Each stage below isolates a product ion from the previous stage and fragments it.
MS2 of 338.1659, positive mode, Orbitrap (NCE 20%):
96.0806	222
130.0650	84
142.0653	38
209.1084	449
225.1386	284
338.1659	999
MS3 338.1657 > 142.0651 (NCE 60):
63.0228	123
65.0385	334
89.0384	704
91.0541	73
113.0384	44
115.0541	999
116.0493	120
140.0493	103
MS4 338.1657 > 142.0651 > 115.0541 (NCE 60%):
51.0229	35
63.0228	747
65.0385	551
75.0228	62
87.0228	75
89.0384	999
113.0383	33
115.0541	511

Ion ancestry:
C20H21FN3O+ -(C10H13FN2O)-> C10H8N+ -(CHN)-> C9H7+
{"adduct": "[M+H]+", "formula": "C20H20FN3O", "smiles": "Fc1ccc(OCC2CCN(Cc3ccnc4ccccc34)C2)nc1"}
